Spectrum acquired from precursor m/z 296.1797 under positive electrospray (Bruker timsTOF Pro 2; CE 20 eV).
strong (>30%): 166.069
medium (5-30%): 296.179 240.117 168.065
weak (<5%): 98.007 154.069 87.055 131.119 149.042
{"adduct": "[M+H]+", "formula": "C15H25N3OS", "smiles": "CC(C)(C)N(CC(N)=O)Cc1cnc(C2CCCC2)s1"}
